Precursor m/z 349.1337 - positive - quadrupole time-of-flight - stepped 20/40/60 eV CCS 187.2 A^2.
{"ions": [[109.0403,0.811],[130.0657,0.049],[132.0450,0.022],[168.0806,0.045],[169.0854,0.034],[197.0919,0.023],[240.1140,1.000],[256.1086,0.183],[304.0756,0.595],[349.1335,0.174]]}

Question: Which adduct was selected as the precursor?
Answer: [M+H]+
Question: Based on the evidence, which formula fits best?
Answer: C16H20N4O3S
Question: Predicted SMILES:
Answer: CN(C)S(=O)(=O)c1ccc2c(c1)CCCN2C(=O)c1ccnn1C
